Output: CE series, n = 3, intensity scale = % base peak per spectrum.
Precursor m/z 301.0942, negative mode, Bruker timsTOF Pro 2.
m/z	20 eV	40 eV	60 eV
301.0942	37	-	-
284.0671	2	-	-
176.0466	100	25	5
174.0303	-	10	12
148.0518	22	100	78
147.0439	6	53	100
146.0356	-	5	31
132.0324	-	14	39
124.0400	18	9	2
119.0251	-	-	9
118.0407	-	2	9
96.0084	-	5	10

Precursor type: [M-H]-
Interpreted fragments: 176.0466 C8H6N3O2-; 174.0303 C8H4N3O2-; 148.0518 C7H6N3O-; 146.0356 C7H4N3O-; 124.0400 C6H6NO2-
Deduce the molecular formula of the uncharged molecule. C14H14N4O4
Annotation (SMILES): NC(=O)C1CCC1C(=O)Nc1nc2cc3c(cc2[nH]1)OCO3
